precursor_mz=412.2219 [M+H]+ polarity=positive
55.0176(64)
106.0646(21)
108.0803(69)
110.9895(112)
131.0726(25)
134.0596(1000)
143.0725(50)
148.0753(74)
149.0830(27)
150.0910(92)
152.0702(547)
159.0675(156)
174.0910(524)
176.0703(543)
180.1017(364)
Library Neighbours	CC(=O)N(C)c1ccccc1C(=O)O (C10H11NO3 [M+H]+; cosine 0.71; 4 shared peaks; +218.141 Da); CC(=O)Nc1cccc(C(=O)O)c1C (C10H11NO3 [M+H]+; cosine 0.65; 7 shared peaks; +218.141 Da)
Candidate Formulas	C16H34FN5O2S2 (+2.0 ppm), C23H29N3O4 (-2.9 ppm), C21H28F3N3O2 (+3.1 ppm); 39 CHNOPSFCl formulas within 5 ppm
Formula	C23H29N3O4
Fragments	180.1017 C10H14NO2+; 176.0703 C10H10NO2+; 174.0910 C11H12NO+; 152.0702 C8H10NO2+; 134.0596 C8H8NO+
Class	Indoles and derivatives
Name	ETHYL 5-(2-{[2-(5-METHOXY-1H-INDOL-3-YL)ETHYL]CARBAMOYL}ETHYL)-2,4-DIMETHYL-1H-PYRROLE-3-CARBOXYLATE
Smiles	c1[nH]c2ccc(OC)cc2c1CCNC(=O)CCc1[nH]c(C)c(C(=O)OCC)c1C
Instrument	Orbitrap ID-X
Collision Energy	NCE 60
